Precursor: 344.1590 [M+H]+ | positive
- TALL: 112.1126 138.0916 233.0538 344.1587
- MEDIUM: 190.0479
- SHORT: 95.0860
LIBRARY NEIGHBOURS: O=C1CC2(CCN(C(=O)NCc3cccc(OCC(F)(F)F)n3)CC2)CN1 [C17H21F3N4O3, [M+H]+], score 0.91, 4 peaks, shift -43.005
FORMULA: C16H20F3N3O2
FRAGMENTS: 233.0538 C9H8F3N2O2+, 190.0479 C8H7F3NO+, 138.0916 C8H12NO+, 112.1126 C7H14N+, 95.0860 C7H11+
GROUPS: urea; pyridine; pyrrolidine; trifluoromethyl
SMILES: O=C(NCc1cccc(OCC(F)(F)F)n1)N1CCC2CCCC21
INSTRUMENT: Bruker timsTOF Pro 2
COLLISION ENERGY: 20 eV
CCS: 175.2
